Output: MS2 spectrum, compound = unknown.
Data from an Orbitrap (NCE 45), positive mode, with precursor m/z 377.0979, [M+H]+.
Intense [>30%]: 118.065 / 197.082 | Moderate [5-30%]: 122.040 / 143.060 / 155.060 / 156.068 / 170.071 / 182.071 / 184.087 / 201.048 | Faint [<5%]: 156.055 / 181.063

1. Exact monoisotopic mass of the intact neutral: 376.0906
2. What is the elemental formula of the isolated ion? C19H14FN6S+
3. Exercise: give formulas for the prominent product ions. 155.060 C10H7N2+, 143.060 C9H7N2+
4. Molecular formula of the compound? C19H13FN6S
5. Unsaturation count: 16
6. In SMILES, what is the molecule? Cc1c(-c2nn3c(-c4cccc(F)c4)nnc3s2)cnn1-c1ccccc1
7. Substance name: 3-(3-fluorophenyl)-6-(5-methyl-1-phenyl-1H-pyrazol-4-yl)[1,2,4]triazolo[3,4-b][1,3,4]thiadiazole
